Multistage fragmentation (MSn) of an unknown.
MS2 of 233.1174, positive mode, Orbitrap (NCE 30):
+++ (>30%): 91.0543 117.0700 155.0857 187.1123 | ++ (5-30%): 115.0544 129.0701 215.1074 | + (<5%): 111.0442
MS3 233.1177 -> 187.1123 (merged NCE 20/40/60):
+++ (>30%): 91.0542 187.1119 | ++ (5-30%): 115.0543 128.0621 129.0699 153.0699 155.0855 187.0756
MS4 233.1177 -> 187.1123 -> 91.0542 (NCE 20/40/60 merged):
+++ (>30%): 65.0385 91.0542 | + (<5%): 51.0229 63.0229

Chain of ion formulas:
C14H17O3+ -(CH2O2)-> C13H15O+ -(C6H8O)-> C7H7+
{"adduct": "[M+H]+", "formula": "C14H16O3", "np_class": "Shikimates and Phenylpropanoids; Styrylpyrones", "name": "Dihydrokavain", "smiles": "COC1=CC(=O)OC(CCc2ccccc2)C1", "reported_from": "Piper methysticum, Piper majusculum"}
